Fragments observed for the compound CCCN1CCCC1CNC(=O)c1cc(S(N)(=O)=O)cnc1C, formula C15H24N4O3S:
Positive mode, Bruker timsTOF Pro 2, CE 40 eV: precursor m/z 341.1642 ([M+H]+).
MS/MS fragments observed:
72.0808 135
80.0495 26
84.0808 282
92.0497 40
98.0967 80
107.0604 35
112.1125 188
126.1281 999
171.0231 183
199.0180 703
201.0139 46
341.1643 139
CCS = 186.2
